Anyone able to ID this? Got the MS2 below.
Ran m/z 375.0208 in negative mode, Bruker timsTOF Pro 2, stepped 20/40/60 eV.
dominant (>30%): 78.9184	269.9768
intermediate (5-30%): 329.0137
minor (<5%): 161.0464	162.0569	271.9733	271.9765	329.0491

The [M+HCOO]- assignment implies a neutral mass of 375.0208 - 44.9982 = 330.0226 Da.
Allowing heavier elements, C12H15BrN2O4 fits at +3.3 ppm (RDBE 6).
Here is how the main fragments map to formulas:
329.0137 C12H14BrN2O4-, loss of formic acid from the adduct (CH2O2)
269.9768 C10H9BrNO3-, loss of C3H7NO3
162.0569 C9H8NO2-, loss of C4H8BrNO4
78.9184 Br-, loss of C13H16N2O6; bromide
Result: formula C12H15BrN2O4, SMILES NC(=O)CC1(O)CCCN(C(=O)c2cc(Br)co2)C1
